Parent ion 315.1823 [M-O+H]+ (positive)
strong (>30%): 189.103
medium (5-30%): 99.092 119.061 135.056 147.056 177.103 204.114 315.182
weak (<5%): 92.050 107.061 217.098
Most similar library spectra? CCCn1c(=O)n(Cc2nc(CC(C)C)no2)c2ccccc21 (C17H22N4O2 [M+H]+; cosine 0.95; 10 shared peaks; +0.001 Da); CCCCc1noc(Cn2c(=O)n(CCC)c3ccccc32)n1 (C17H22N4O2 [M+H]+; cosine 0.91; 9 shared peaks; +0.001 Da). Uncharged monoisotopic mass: 330.1692. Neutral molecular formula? C17H22N4O3. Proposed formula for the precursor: C17H23N4O2+. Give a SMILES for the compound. CC1Cc2c(nn(C)c2C(=O)NCCn2ccccc2=O)C(C)O1. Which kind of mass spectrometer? Bruker timsTOF Pro 2. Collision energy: stepped 20/40/60 eV. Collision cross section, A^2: 177.3.
